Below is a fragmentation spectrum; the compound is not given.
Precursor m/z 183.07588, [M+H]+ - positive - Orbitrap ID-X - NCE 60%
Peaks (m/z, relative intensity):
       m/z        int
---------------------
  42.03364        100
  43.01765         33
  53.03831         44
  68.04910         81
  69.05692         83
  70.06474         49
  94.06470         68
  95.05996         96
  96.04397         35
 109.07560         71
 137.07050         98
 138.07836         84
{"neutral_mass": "182.0691", "precursor_ion": "C8H11N2O3+", "formula": "C8H10N2O3", "groups": "carboxylic acid, pyrimidine", "smiles": "Cc1nc(=O)[nH]c(C)c1CC(=O)O"}
